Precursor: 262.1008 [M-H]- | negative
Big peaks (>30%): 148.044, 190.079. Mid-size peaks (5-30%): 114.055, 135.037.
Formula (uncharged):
C13H14FN3O2
Formula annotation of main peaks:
190.079 C10H9FN3-, 148.044 C8H5FN2-, 135.037 C7H4FN2-, 114.055 C5H8NO2-
Annotation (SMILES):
n1c(CN2CCCC2C(=O)O)[nH]c2cccc(F)c12
Instrument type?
Bruker timsTOF Pro 2
Energy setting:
40 eV
Collision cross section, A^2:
157.9
